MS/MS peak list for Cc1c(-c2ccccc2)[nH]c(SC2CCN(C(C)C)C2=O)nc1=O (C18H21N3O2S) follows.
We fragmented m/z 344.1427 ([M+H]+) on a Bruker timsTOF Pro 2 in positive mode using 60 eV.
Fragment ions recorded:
73.011:17 C3H5S+;
84.044:27 C4H6NO+;
85.970:15;
86.990:9 C3H3OS+;
91.055:20;
105.034:13;
115.055:79;
116.017:100 C4H6NOS+;
117.071:95;
158.063:15 C7H12NOS+;
160.076:22;
187.087:24 C11H11N2O+;
211.087:18;
219.059:12 C11H11N2OS+;
223.087:18;
225.103:32;
227.117:12;
253.098:12;
268.108:14
CCS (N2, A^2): 180.5
